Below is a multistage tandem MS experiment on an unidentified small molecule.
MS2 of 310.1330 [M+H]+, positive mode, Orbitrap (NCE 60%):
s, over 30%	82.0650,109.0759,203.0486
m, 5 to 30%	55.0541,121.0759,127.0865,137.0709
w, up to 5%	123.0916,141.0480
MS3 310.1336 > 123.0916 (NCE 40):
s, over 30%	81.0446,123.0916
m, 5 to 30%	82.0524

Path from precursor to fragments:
C13H20N5O2S+ -(C6H9N3O2S)-> C7H11N2+
State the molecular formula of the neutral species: C13H19N5O2S. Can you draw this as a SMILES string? CCc1cc(CNS(=O)(=O)c2cn3c(n2)CCCC3)[nH]n1.
